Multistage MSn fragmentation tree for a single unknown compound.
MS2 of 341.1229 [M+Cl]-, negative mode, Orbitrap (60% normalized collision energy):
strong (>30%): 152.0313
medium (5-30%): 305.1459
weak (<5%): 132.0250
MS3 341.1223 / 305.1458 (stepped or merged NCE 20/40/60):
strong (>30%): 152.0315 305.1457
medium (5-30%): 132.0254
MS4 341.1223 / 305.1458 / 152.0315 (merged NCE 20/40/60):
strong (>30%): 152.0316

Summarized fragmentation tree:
C17H20ClF2N2O-, minus ClH gives C17H19F2N2O-, minus C9H15NO gives C8H4F2N-
Question: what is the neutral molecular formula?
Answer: C17H20F2N2O
Question: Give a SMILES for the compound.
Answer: CC1(C)CCC(NC(=O)c2cc3c(F)cc(F)cc3[nH]2)CC1
